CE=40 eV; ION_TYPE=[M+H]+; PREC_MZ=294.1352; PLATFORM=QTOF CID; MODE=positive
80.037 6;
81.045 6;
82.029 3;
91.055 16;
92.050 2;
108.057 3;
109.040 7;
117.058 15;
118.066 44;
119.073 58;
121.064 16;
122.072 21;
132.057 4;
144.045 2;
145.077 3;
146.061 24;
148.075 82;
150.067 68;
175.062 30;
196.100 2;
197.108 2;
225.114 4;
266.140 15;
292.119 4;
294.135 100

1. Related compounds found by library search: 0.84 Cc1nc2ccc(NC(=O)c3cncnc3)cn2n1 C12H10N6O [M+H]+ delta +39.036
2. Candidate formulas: C16H15N5O (+0.9 ppm), C10H20ClF4N3 (-0.9 ppm), C8H16F5N5O (+1.4 ppm), C8H19F4N5S (-6.2 ppm); 22 CHNOPSFCl formulas within 10 ppm
3. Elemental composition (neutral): C16H15N5O
4. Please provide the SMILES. c1cc2nc(C)nn2cc1NC(=O)c1ccnc(C2CC2)c1
5. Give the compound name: 2-cyclopropyl-N-{2-methyl-[1,2,4]triazolo[1,5-a]pyridin-6-yl}pyridine-4-carboxamide
